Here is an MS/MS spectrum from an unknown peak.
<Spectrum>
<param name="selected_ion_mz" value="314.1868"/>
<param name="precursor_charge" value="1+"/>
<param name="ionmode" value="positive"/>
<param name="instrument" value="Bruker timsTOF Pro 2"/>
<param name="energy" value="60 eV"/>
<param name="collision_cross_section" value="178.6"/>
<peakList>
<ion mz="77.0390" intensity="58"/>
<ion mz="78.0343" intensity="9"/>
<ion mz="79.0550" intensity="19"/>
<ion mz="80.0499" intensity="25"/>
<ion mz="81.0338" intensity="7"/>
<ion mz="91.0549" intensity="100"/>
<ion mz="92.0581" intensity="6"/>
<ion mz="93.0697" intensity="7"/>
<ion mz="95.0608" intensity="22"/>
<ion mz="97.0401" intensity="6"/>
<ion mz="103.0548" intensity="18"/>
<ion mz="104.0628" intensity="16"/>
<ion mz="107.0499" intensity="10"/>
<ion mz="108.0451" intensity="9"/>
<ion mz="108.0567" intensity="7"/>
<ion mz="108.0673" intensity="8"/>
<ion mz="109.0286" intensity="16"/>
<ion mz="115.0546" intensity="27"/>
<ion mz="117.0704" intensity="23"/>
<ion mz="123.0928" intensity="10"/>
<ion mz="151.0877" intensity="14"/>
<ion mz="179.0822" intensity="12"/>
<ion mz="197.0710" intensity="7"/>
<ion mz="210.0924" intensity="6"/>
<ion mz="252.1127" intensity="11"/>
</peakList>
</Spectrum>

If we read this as [M+H]+, the neutral should be 314.1868 - 1.0073 = 313.1795 Da.
26 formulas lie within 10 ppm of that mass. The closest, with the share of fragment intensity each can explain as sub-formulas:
C18H23N3O2 +1.6 ppm, 98%
C15H24FN3O3 -2.1 ppm, 89%
C13H24ClN7 +4.3 ppm, 87%
C11H20FN9O +6.5 ppm, 98%
C15H27N3O2S -9.2 ppm, 89%
Tied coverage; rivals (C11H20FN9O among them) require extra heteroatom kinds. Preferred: C18H23N3O2, +1.6 ppm, RDBE 9.
Fragment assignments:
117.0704 C9H9+, loss of C9H15N3O2
115.0546 C9H7+, loss of C9H17N3O2
104.0628 C8H8+, loss of C10H16N3O2
103.0548 C8H7+, loss of C10H17N3O2
95.0608 C5H7N2+, loss of C13H17NO2
91.0549 C7H7+, loss of C11H17N3O2; benzyl/tropylium
77.0390 C6H5+, loss of C12H19N3O2; phenyl
Fragment-to-structure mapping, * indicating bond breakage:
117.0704 *c1ccc(C)c(CC)c1
91.0549 *c1ccc(C)c(*)c1
The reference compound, CCc1cc(NC(=O)c2c(CC)c(CC)n[nH]c2=O)ccc1C, has the formula C18H23N3O2.
